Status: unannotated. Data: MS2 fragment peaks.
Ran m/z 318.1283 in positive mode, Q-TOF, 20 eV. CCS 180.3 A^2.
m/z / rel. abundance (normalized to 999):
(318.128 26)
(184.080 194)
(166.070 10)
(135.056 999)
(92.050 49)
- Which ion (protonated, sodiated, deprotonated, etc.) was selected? [M+H]+
- Anyone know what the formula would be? C16H19N3O2S
- Tentative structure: CC1CN(C(=O)NCc2ccccn2)CC(c2ccsc2)O1
